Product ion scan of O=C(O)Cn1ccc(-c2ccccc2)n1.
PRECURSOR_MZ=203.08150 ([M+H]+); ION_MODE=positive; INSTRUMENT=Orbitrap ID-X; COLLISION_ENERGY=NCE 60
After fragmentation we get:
51.02273=112
53.03833=96
77.03828=823 C6H5+
95.04886=997
103.05394=613
105.04446=203
107.04880=84
116.04933=90
117.05708=155
128.04929=606 C9H6N+
128.06164=173
130.06494=1000
140.04935=418 C10H6N+
142.05254=76 C9H6N2+
156.06792=77 C10H8N2+
157.07594=392 C10H9N2+
